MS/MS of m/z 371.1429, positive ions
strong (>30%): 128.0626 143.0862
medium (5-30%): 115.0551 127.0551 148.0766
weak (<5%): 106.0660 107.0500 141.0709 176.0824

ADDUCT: [M+H]+
NEUTRAL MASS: 370.1351
FORMULA: C20H22N2O3S
FRAGMENTS: 148.0766 C9H10NO+, 143.0862 C11H11+, 128.0626 C10H8+
SMILES: CC(=O)Nc1cc(S(=O)(=O)N2CC3CCC2c2ccccc23)ccc1C
NAME: N-{5-[(1S,8S)-9-azatricyclo[6.2.2.0,2,7]dodeca-2,4,6-triene-9-sulfonyl]-2-methylphenyl}acetamide
INSTRUMENT: Bruker timsTOF Pro 2
COLLISION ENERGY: 40 eV
CCS: 183.9
